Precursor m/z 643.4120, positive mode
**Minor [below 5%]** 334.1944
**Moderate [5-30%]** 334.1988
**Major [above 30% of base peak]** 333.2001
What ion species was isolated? [2M+Na]+. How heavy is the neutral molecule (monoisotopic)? 310.2117. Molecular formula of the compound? C14H26N6O2. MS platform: Bruker timsTOF Pro 2. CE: 20 eV. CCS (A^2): 245.6.
